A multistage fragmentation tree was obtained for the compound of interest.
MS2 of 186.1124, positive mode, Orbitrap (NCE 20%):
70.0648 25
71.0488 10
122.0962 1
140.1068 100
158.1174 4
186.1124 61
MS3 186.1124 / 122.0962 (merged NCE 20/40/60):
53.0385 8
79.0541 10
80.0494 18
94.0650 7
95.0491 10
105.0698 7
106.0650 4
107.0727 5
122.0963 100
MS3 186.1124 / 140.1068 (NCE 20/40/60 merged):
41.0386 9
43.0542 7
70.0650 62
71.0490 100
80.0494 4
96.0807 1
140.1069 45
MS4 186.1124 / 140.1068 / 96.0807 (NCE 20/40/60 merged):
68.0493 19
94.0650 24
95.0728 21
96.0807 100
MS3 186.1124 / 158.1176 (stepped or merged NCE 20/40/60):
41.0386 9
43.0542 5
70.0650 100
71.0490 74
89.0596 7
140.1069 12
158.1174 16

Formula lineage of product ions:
C9H16NO3+, minus CH4O3 gives C8H12N+
C9H16NO3+, minus CH2O2 gives C8H14NO+, minus C2H4O gives C6H10N+
C9H16NO3+, minus CO gives C8H16NO2+
Name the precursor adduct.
[M+H]+
Which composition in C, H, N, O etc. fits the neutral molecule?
C9H15NO3
SMILES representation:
O=C(O)C1NCCC1C1CCCO1
